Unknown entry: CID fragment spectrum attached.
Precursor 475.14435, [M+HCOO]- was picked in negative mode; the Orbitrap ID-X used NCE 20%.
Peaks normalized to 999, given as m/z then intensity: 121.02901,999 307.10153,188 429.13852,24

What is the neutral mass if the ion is [M+HCOO]-? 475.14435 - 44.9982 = 430.1461 Da.
How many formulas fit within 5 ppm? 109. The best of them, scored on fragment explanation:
C16H18N10O5 0.0 ppm, 100%
C22H16F2N8 -1.1 ppm, 100%
C25H28Cl2O2 -1.1 ppm, 100%
C19H26O11 -3.2 ppm, 100%
Parsimony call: C19H26O11 (-3.2 ppm, RDBE 7) beats C16H18N10O5, which covers the fragments equally but needs more heteroatom kinds.
Fragment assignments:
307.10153 C12H19O9-, loss of C8H8O4
121.02901 C7H5O2-, loss of C13H22O11
Chemical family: Carbohydrates and carbohydrate conjugates
Everything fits O=C(OCC1OC(OC2COC(CO)C(O)C2O)C(O)C(O)C1O)c1ccccc1, a C19H26O11 molecule.
